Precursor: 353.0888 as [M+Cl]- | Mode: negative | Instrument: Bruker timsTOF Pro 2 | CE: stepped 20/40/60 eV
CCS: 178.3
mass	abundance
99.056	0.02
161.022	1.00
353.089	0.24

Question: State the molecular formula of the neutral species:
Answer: C14H17F3N2O3
Question: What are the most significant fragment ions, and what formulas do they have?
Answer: 161.022 C7H4F3O-
Question: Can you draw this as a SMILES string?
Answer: O=C(NCCOc1ccc(C(F)(F)F)cc1)C1CC(O)CN1
